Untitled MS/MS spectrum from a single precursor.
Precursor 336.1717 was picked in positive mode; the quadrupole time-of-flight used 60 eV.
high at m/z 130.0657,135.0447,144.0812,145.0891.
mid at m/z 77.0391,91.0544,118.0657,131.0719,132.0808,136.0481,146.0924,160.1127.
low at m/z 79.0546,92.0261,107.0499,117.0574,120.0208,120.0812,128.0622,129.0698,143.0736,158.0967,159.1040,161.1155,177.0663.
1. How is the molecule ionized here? [M+H]+
2. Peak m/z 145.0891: C10H11N+
3. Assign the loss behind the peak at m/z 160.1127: C9H8N2O2
4. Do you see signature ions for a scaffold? 91.0544 = benzyl/tropylium, 77.0391 = phenyl
5. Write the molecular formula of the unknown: C20H21N3O2
6. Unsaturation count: 12
7. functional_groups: methoxy; aniline nitrogen; benzene ring
8. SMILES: COc1ccccc1-c1nnc(CNc2cccc3c2CCCC3)o1
9. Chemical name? N-{[5-(2-methoxyphenyl)-1,3,4-oxadiazol-2-yl]methyl}-5,6,7,8-tetrahydronaphthalen-1-amine
